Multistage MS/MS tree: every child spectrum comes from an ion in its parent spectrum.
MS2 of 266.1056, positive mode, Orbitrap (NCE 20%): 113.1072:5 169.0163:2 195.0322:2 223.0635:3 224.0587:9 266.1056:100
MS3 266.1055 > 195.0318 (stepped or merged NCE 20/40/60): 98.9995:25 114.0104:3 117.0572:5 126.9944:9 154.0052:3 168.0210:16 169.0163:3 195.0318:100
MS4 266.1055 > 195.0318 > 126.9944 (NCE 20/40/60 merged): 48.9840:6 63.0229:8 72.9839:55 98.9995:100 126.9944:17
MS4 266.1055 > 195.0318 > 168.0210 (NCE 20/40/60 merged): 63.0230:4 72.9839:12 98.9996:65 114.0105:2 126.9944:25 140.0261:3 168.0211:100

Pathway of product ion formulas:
C13H17ClN3O+ -(C4H9N)-> C9H8ClN2O+ -(CHN)-> C8H7ClNO+
adduct	[M+H]+
formula	C13H16ClN3O
smiles	c1(N2CCNC(C)CC2)nc2cc(Cl)ccc2o1
